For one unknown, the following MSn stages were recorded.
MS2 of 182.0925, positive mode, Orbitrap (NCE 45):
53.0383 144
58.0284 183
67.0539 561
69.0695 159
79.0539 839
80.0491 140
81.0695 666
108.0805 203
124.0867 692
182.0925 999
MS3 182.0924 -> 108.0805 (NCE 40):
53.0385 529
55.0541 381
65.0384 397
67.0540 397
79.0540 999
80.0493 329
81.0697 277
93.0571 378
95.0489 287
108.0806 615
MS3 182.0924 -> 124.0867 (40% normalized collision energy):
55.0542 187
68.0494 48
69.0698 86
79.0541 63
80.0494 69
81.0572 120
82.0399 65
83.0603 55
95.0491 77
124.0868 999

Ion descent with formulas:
C8H12N3O2+ -(C2H2O2)-> C6H10N3+
- PRECURSOR_TYPE: [M+H]+
- Formula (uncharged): C8H11N3O2
- Any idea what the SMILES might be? O=C(O)Cn1nnc2c1CCCC2
